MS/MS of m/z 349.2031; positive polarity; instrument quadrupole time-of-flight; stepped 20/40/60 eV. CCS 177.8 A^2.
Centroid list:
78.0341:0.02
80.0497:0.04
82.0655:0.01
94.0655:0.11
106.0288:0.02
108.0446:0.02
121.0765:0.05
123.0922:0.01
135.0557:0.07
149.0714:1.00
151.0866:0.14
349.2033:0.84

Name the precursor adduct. [M+H]+. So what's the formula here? C21H24N4O. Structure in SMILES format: [nH]1c(C2CCN(C(=O)c3ccc(N(C)C)nc3)CC2)cc2ccccc12.
